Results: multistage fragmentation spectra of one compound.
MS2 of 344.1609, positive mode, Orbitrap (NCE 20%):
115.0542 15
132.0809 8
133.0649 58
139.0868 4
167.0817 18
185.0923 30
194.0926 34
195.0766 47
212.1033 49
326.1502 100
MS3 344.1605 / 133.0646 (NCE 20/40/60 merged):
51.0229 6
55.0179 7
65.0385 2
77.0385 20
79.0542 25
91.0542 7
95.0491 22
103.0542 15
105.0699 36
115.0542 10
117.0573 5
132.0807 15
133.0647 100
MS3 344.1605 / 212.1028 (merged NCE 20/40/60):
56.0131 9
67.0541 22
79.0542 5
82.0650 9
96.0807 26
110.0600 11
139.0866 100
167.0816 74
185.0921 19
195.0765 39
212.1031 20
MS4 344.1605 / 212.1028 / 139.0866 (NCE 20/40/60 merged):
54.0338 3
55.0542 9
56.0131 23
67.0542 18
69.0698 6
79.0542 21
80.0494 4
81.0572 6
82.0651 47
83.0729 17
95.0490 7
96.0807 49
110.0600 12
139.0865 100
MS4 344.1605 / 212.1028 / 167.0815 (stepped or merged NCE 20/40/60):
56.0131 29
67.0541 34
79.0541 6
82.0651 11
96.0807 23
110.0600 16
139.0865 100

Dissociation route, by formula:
C18H22N3O4+, minus C9H13N3O3 gives C9H9O+
C18H22N3O4+, minus C9H8O gives C9H14N3O3+, minus C2H3NO2 gives C7H11N2O+
C18H22N3O4+, minus C9H8O gives C9H14N3O3+, minus CH3NO gives C8H11N2O2+
ADDUCT	[M+H]+
FORMULA	C18H21N3O4
SMILES	O=C(CN1C(=O)NC2(CCCC2)C1=O)NC1c2ccccc2CC1O
